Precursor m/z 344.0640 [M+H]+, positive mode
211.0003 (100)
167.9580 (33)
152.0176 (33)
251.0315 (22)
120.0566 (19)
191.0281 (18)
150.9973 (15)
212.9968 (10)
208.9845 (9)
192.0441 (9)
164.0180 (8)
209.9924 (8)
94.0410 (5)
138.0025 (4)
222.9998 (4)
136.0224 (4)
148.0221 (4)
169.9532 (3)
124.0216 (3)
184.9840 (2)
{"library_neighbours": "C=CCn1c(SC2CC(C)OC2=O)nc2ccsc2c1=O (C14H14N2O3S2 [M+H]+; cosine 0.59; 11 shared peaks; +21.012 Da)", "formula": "C15H13N5OS2", "smiles": "C=CCn1c(SCCn2cc(C#N)cn2)nc2ccsc2c1=O", "name": "1-(2-{[4-oxo-3-(prop-2-en-1-yl)-3H,4H-thieno[3,2-d]pyrimidin-2-yl]sulfanyl}ethyl)-1H-pyrazole-4-carbonitrile", "instrument": "Bruker timsTOF Pro 2", "collision_energy": "40 eV", "ccs": "178.6"}
